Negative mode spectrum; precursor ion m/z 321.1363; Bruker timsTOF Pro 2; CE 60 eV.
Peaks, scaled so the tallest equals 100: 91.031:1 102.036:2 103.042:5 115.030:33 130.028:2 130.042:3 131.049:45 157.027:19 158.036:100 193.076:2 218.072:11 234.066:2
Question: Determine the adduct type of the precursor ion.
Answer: [M-H]-
Question: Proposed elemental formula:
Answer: C18H18N4O2
Question: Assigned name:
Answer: N1-(1H-indazol-7-yl)-N3-propylbenzene-1,3-dicarboxamide
Question: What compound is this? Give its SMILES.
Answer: CCCNC(=O)c1cccc(C(=O)Nc2cccc3cn[nH]c23)c1
